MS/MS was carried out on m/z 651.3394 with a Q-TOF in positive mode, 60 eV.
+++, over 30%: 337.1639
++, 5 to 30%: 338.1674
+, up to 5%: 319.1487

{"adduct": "[2M+Na]+", "neutral_mass": "314.1743", "formula": "C17H22N4O2", "fragments": "337.1639 C17H22N4NaO2+"}
